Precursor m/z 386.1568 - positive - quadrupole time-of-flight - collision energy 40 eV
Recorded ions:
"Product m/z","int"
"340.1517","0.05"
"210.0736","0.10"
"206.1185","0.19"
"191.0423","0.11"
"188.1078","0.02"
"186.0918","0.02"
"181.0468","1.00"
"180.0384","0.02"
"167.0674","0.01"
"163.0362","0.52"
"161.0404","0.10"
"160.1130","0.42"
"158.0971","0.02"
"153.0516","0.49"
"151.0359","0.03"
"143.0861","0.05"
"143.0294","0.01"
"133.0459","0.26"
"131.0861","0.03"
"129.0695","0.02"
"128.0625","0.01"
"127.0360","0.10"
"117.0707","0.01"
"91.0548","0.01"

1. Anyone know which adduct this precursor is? [M+H]+
2. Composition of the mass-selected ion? C22H22F2NO3+
3. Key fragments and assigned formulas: 210.0736 C11H10F2NO+; 181.0468 C10H7F2O+; 163.0362 C10H5F2+; 153.0516 C9H7F2+; 127.0360 C7H5F2+
4. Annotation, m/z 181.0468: C10H7F2O+
5. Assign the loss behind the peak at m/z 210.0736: C11H12O2
6. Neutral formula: C22H21F2NO3
7. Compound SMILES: O=C(C1CC1c1cccc(F)c1F)N1CCC(C(=O)O)(c2ccccc2)CC1
8. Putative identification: 1-[2-(2,3-difluorophenyl)cyclopropanecarbonyl]-4-phenylpiperidine-4-carboxylic acid
